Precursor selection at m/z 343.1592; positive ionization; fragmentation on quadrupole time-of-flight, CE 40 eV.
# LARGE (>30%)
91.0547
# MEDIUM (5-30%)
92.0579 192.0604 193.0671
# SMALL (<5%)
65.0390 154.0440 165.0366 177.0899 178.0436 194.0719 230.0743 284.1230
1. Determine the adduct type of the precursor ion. [M+H]+
2. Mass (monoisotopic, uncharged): 342.1514
3. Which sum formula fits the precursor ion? C18H23N4OS+
4. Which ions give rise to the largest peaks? 192.0604 C9H10N3S+; 91.0547 C7H7+
5. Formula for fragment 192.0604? C9H10N3S+
6. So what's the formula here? C18H22N4OS
7. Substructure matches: amide, aniline nitrogen, thioether, benzene ring, piperidine
8. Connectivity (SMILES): C1CC(NC(C)=O)CCN1c1cncc(SCc2ccccc2)n1
9. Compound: N-{1-[6-(benzylsulfanyl)pyrazin-2-yl]piperidin-4-yl}acetamide
